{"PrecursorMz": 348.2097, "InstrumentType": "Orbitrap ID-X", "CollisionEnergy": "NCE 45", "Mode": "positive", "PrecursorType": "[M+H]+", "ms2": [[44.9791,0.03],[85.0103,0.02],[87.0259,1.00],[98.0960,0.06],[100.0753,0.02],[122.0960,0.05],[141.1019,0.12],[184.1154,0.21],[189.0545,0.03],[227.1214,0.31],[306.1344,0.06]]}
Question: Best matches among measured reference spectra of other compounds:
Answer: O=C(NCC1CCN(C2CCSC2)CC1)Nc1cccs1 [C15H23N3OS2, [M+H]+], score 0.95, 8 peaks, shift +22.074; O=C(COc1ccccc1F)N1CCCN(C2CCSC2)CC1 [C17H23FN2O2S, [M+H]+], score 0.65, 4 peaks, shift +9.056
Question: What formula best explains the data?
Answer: C19H29N3OS
Question: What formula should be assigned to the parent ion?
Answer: C19H30N3OS+
Question: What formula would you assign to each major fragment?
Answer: 227.1214 C11H19N2OS+; 184.1154 C10H18NS+; 141.1019 C7H13N2O+; 98.0960 C6H12N+; 87.0259 C4H7S+
Question: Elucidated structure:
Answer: Cc1ccc(NC(=O)NCC2CCN(C3CCSC3)CC2)cc1C
